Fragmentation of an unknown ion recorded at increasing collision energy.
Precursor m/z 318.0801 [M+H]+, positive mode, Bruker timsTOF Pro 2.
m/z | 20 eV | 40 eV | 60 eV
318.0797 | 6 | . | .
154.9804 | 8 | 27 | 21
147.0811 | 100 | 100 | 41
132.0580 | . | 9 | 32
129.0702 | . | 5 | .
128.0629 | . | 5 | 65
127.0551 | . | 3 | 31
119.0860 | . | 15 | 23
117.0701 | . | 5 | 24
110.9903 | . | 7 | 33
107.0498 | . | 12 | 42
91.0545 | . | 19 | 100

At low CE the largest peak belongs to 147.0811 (C10H11O+); by high CE, 91.0545 (C7H7+) is largest.
Q: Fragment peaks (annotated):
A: 154.9804 C6H3O3S+; 147.0811 C10H11O+; 132.0580 C9H8O+; 128.0629 C10H8+; 127.0551 C10H7+; 119.0860 C9H11+; 117.0701 C9H9+; 110.9903 C5H3OS+
Q: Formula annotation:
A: C16H15NO4S
Q: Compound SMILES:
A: O=C(O)c1ccc(C(=O)NCCc2ccc3c(c2)CCO3)s1
